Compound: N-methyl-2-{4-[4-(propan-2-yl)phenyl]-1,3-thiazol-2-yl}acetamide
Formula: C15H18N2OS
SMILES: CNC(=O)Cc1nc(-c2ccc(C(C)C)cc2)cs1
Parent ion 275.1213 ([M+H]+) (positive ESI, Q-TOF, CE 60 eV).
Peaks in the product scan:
>30%: 117.070 [C9H9+] / 128.062 / 161.043
5-30%: 91.054 [C7H7+] / 115.054 / 134.019 / 147.027 / 163.040 / 176.066
<5%: 89.038 / 127.054 / 130.066 / 133.011 / 160.034 / 174.037 [C10H8NS+]
Collision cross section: 168.3
